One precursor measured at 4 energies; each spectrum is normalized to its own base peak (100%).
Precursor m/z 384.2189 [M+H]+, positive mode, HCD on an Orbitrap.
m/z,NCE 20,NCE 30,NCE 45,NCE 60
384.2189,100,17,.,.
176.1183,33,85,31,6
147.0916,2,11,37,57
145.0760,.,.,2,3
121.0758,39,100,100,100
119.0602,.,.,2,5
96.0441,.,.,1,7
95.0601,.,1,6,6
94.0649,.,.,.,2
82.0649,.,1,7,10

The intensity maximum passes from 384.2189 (C21H27FN5O+) at low energy to 121.0758 (C7H9N2+) at high energy.
1. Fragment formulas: 176.1183 C10H14N3+, 147.0916 C9H11N2+, 121.0758 C7H9N2+, 82.0649 C5H8N+
2. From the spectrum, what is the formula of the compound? C21H26FN5O
3. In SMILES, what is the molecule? CN1CCCN(C(=O)CN2CCN(c3ccccn3)CC2)c2ccc(F)cc21
